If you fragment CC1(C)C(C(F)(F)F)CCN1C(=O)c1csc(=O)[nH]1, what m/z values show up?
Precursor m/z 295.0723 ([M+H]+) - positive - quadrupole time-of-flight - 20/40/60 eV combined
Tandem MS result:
strong (>30%): 71.991 127.981 128.088 235.054 295.073
medium (5-30%): 99.986 207.059 255.060
weak (<5%): 129.976
